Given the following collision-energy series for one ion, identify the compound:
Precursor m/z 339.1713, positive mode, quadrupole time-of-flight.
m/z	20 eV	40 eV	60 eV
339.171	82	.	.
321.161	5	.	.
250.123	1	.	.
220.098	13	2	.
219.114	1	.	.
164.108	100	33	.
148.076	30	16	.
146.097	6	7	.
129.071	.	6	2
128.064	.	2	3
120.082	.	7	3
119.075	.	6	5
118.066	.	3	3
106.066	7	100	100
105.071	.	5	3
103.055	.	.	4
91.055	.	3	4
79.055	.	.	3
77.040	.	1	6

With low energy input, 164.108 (C10H14NO+) is the prominent product ion; with high energy input, 106.066 (C7H8N+) is.
Adduct: [M+H]+
Formula: C20H22N2O3
Smiles: CC(=O)Nc1ccc(CC(=O)N2CCOC(c3ccccc3)C2)cc1
Name: N-{4-[2-oxo-2-(2-phenylmorpholin-4-yl)ethyl]phenyl}acetamide
